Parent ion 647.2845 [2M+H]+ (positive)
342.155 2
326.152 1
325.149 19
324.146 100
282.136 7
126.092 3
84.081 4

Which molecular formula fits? C17H17N5O2. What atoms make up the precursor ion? C34H35N10O4+. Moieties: amide, benzene ring, pyrrolidine. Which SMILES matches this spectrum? CC(=O)N1CCC(C)(c2nc(-c3ccc4nccnc4c3)no2)C1. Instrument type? Bruker timsTOF Pro 2. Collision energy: 40 eV. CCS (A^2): 228.8.
